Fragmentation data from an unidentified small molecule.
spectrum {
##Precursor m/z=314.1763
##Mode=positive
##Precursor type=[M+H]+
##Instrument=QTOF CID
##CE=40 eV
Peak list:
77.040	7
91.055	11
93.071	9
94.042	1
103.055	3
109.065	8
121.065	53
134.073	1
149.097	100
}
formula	C19H23NO3
smiles	COc1ccc(C(C)(C)C(=O)N2CCCc3occc3C2)cc1
name	1-{4H,5H,6H,7H,8H-furo[3,2-c]azepin-5-yl}-2-(4-methoxyphenyl)-2-methylpropan-1-one
